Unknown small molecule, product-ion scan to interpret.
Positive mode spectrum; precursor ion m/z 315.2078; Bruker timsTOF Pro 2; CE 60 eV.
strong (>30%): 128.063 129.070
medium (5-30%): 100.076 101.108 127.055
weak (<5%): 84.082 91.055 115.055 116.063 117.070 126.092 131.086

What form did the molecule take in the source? [M+H]+. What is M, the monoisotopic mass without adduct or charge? 314.1994. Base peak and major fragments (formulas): 129.070 C10H9+; 128.063 C10H8+; 101.108 C5H13N2+. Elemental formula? C19H26N2O2. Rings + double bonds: 8. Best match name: 1-(4-acetyl-1,4-diazepan-1-yl)-2-(1,2,3,4-tetrahydronaphthalen-2-yl)ethan-1-one. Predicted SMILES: CC(=O)N1CCCN(C(=O)CC2CCc3ccccc3C2)CC1.
